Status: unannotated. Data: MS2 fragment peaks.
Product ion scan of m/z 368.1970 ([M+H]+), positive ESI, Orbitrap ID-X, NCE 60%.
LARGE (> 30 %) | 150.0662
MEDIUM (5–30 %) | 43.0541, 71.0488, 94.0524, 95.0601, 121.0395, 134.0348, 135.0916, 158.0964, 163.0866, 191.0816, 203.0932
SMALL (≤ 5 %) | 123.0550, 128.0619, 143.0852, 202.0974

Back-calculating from [M+H]+, 368.1970 - 1.0073 yields a neutral mass of 367.1897 Da.
Accurate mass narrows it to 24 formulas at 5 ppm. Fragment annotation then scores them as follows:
C21H25N3O3 +0.4 ppm, 100%
C14H25N9OS -1.5 ppm, 100%
C16H26ClN7O +2.7 ppm, 100%
Equal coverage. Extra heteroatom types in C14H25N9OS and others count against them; C21H25N3O3 stands (+0.4 ppm, RDBE 11).
With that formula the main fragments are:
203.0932 C12H13NO2+, loss of C9H13N2O
191.0816 C10H11N2O2+, loss of C11H15NO
150.0662 C7H8N3O+, loss of C14H18O2
135.0916 C8H11N2+, loss of C13H15NO3
134.0348 C6H4N3O+, loss of C15H22O2
121.0395 C6H5N2O+, loss of C15H21NO2
95.0601 C5H7N2+, loss of C16H19NO3
94.0524 C5H6N2+, loss of C16H20NO3
43.0541 C3H7+, loss of C18H19N3O3
Which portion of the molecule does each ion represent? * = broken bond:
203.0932 *C(=O)N1CCC(O)(c2ccccc2)CC1
191.0816 *C(=O)c1ccnc(NC(=O)C(C)C)c1
95.0601 *Nc1cc(*)ccn1
94.0524 *Nc1cc(*)ccn1
Compound: c1(C2(O)CCN(C(=O)c3ccnc(NC(=O)C(C)C)c3)CC2)ccccc1; Formula: C21H25N3O3
